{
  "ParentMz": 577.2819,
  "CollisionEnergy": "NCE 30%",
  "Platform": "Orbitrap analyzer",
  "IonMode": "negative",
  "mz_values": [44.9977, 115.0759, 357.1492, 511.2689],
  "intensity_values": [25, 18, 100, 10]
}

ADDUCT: [M+HCOO]-
CANDIDATE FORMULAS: C30H41FO7 (+0.1 ppm), C25H45ClN4O4S (-2.5 ppm), C23H38F2N6O6 (+3.0 ppm), C24H43F3O9 (-4.2 ppm), C30H32N10 (+4.8 ppm); 124 CHNOPSFCl formulas within 5 ppm
FORMULA: C30H41FO7
CLASS: Steroids and steroid derivatives / Pregnane steroids
SMILES: CC(C)(C)CC(=O)OCC(=O)C12OC(C)(C)OC1CC1C3CCC4=CC(=O)C=CC4(C)C3(F)C(O)CC12C
NAME: Triamcinolone hexacetonide
